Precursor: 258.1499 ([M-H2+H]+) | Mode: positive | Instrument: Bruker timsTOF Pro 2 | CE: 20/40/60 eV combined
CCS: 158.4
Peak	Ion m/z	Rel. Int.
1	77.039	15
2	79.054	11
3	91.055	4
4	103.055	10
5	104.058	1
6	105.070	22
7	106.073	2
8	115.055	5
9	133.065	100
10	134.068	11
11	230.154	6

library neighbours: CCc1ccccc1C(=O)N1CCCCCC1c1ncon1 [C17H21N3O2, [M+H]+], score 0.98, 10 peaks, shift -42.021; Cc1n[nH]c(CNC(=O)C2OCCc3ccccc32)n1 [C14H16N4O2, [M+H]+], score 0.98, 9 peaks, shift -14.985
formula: C16H21NO2
fragments: 133.065 C9H9O+; 105.070 C8H9+; 77.039 C6H5+
smiles: O=C(NC1CCC(O)CC1)c1ccc2c(c1)CCC2
